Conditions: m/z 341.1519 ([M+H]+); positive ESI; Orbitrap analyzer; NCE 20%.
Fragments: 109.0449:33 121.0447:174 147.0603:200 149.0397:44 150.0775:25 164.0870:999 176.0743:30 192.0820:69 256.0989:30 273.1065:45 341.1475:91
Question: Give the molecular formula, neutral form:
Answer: C17H17FN6O
Question: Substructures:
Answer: amide; benzene ring; pyrazole; aryl fluoride
Question: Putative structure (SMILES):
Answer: Cn1cc(-c2cn(C(C(=O)NC3CC3)c3ccc(F)cc3)nn2)cn1
